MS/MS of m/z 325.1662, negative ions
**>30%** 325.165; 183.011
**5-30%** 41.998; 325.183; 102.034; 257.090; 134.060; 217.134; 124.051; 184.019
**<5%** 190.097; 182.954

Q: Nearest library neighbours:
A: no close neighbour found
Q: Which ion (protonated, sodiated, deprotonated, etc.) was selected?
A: [M-H]-
Q: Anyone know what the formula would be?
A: C18H22N4O2
Q: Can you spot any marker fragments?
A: 41.998 = cyanate
Q: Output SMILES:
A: Cc1cc(C(=O)N2CCC(NC(=O)c3ccccc3C)CC2)n[nH]1
Q: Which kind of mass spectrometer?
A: Orbitrap ID-X
Q: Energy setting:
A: merged NCE 20/45/60
